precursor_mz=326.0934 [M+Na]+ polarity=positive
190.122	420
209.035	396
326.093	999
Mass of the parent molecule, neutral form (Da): 303.1041. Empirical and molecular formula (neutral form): C15H17N3O2S. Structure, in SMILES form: Cc1cccc(-c2nnc(SCC(=O)N3CCCC3)o2)c1. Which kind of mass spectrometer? Orbitrap ID-X. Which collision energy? 20% (normalized).
